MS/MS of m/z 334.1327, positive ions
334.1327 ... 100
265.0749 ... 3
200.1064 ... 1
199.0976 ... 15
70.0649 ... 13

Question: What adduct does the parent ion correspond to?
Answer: [M+H]+
Question: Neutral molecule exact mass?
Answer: 333.1259
Question: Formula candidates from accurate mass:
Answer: C14H21ClFN3O3 (-0.4 ppm), C10H20ClN9S (+1.0 ppm), C15H19N5O2S (-1.6 ppm), C15H25ClNO3P (-1.9 ppm); 26 CHNOPSFCl formulas within 5 ppm
Question: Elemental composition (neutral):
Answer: C15H19N5O2S
Question: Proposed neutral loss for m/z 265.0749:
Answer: C4H7N
Question: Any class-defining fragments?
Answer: 70.0649 = pyrrolinium (proline/pyrrolidine immonium)
Question: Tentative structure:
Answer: C=CCNc1n[nH]c(-c2cccc(S(=O)(=O)N3CCCC3)c2)n1
Question: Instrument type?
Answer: Orbitrap ID-X
Question: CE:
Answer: NCE 20
